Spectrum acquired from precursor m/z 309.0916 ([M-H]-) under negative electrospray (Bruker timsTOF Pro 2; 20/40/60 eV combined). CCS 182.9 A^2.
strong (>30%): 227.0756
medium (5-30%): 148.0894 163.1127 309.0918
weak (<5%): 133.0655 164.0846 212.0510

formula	C14H18N2O4S
smiles	COc1cc(C)c(S(=O)(=O)Nc2ccon2)cc1C(C)C
name	4-methoxy-2-methyl-N-(1,2-oxazol-3-yl)-5-(propan-2-yl)benzene-1-sulfonamide
